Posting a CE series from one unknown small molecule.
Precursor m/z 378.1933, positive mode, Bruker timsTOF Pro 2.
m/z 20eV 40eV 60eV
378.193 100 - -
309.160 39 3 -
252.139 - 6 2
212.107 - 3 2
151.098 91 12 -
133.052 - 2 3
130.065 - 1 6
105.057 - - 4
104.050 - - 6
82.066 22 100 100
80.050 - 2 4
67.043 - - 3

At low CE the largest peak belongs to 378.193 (C21H24N5O2+); by high CE, 82.066 (C5H8N+) is largest.
{"adduct": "[M+H]+", "formula": "C21H23N5O2", "smiles": "Cc1cccc(Oc2ccc(NC(=O)CN3CCC(n4cncn4)C3)cc2)c1"}
